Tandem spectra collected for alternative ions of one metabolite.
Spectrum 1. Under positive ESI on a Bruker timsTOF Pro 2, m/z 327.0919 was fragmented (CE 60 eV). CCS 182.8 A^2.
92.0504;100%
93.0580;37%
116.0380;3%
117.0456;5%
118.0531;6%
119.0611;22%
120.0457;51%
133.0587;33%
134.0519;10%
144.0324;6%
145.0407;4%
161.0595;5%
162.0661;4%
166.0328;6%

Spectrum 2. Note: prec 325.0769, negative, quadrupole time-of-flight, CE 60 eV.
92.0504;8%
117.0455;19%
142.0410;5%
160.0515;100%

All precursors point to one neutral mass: 326.0846 from 327.0919 as [M+H]+, 326.0842 from 325.0769 as [M-H]-.
From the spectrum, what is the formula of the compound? C16H14N4O2S. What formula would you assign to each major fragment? from the [M-H]- precursor, 117.0455 C7H5N2-; 92.0504 C6H6N-. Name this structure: N-[3-(3-methoxyphenyl)-1,2,4-thiadiazol-5-yl]-2-methylpyridine-3-carboxamide. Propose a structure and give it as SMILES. c1cc(OC)cc(-c2nsc(NC(=O)c3cccnc3C)n2)c1.
